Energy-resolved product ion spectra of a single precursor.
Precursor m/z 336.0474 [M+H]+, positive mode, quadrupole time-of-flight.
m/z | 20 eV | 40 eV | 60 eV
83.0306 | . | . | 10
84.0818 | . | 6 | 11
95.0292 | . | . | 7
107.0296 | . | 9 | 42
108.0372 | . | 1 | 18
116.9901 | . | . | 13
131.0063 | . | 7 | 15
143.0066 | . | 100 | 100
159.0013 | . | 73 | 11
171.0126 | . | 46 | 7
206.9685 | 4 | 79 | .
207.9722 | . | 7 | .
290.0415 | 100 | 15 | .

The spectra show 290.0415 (C12H14ClFNO2S+) as the strongest signal at low energy, with 143.0066 (C7H5ClF+) taking its place at high energy.
{"fragments": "290.0415 C12H14ClFNO2S+; 206.9685 C7H5ClFO2S+; 143.0066 C7H5ClF+; 131.0063 C6H5ClF+; 108.0372 C7H5F+; 107.0296 C7H4F+; 84.0818 C5H10N+", "formula": "C13H15ClFNO4S", "smiles": "Cc1cc(S(=O)(=O)N2CCCCC2C(=O)O)c(Cl)cc1F"}
